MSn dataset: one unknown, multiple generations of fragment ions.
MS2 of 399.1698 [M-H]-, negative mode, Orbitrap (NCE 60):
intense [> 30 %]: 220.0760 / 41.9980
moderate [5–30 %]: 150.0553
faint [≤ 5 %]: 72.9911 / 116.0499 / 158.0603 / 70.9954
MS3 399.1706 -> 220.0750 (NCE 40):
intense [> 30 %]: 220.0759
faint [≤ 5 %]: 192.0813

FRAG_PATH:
C25H23N2O3- -(C10H13NO2)-> C15H10NO-
1. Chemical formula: C25H24N2O3
2. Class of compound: Alkaloids and derivatives > Amaryllidaceae alkaloids
3. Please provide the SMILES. c1ccc2c(C(CNC(=O)c3ccc(OC)cc3)c3ccc(OC)cc3)c[nH]c2c1
4. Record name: N-[2-(1H-indol-3-yl)-2-(4-methoxyphenyl)ethyl]-4-methoxybenzamide
